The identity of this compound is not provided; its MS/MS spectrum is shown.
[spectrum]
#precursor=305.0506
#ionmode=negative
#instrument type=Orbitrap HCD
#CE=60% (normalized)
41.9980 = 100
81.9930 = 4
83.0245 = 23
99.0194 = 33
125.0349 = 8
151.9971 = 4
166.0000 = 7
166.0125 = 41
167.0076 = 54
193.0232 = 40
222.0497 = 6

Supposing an [M-H]- ion, M works out to 305.0506 + 1.0073 = 306.0579 Da.
34 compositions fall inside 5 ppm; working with C13H11FN4O2S (-2.6 ppm; RDBE 10).
With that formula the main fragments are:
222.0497 C10H9FN3S-, loss of C3HNO2
193.0232 C9H6FN2S-, loss of C4H4N2O2
167.0076 C7H4FN2S-, loss of C6H6N2O2
166.0125 C8H5FNS-, loss of C5H5N3O2
166.0000 C7H3FN2S-, loss of C6H7N2O2
125.0349 C5H5N2O2-, loss of C8H5FN2S
99.0194 C3H3N2O2-, loss of C10H7FN2S
83.0245 C3H3N2O-, loss of C10H7FN2OS
41.9980 CNO-, loss of C12H10FN3OS; cyanate
Structural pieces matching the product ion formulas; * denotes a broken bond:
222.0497 *N(*)C1CN(c2nc3c(F)cccc3s2)C1
193.0232 *CN(C*)c1nc2c(F)cccc2s1
167.0076 *N(*)c1nc2c(F)cccc2s1
166.0000 *N(*)c1nc2c(F)cccc2s1
Answer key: 3-[1-(4-Fluoro-1,3-benzothiazol-2-yl)azetidin-3-yl]imidazolidine-2,4-dione (C13H11FN4O2S); SMILES O=C1CNC(=O)N1C1CN(c2nc3c(F)cccc3s2)C1
